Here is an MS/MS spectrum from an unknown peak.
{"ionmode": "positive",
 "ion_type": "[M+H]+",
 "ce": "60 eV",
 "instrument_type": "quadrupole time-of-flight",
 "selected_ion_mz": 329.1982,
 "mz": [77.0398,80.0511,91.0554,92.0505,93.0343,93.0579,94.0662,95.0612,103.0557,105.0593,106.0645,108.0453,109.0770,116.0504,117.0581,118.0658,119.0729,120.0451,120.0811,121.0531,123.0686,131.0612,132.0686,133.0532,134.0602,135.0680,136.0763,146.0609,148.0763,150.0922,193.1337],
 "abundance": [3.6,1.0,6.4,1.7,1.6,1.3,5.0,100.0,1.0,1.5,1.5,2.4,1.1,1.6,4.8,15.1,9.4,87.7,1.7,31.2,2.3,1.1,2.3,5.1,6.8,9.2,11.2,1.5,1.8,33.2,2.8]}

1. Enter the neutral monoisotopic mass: 328.1899
2. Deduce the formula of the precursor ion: C18H25N4O2+
3. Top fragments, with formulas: 150.0922 C9H12NO+; 136.0763 C8H10NO+; 120.0451 C7H6NO+; 118.0658 C8H8N+; 95.0612 C5H7N2+
4. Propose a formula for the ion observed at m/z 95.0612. C5H7N2+
5. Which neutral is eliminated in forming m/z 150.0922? C9H13N3O
6. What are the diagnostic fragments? 77.0398 = phenyl
7. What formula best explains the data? C18H24N4O2
8. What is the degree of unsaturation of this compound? 9
9. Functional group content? amide; methoxy; aniline nitrogen; benzene ring; piperazine; pyrazole
10. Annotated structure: COc1ccccc1N1CCN(C(=O)CCc2cnn(C)c2)CC1
